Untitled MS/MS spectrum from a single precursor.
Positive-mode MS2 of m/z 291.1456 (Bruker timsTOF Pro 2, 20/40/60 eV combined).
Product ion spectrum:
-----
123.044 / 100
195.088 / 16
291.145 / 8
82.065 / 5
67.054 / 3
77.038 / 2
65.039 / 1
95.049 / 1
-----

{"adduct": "[M+H]+", "formula": "C14H18N4O3", "smiles": "Cc1cc(C)c(C(=O)N2CCC(O)(Cn3ccnn3)C2)o1"}
